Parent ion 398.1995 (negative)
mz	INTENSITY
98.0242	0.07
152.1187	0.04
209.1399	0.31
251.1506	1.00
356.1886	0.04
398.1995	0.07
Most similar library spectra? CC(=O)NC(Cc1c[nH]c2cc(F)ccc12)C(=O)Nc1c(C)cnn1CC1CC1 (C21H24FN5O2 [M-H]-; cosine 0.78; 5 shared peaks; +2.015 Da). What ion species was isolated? [M-H]-. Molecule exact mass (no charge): 399.2071. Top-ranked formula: C21H26FN5O2. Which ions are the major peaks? 356.1886 C19H23FN5O-; 251.1506 C12H19N4O2-; 209.1399 C10H17N4O-; 152.1187 C8H14N3-; 98.0242 C4H4NO2-. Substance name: N-[3-(2,2-dimethylpropyl)-1H-pyrazol-5-yl]-2-acetamido-3-(6-fluoro-1H-indol-3-yl)propanamide. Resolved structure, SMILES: CC(=O)NC(Cc1c[nH]c2cc(F)ccc12)C(=O)Nc1cc(CC(C)(C)C)[nH]n1. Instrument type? Orbitrap ID-X. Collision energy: NCE 30.
